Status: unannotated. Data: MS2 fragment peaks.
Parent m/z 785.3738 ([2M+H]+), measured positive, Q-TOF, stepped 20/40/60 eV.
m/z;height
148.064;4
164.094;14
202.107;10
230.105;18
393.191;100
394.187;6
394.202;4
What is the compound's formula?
C18H20N10O
Structure, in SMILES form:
CN(C)c1cnc(-c2noc(C3CCN(c4ccc5nncn5n4)CC3)n2)cn1
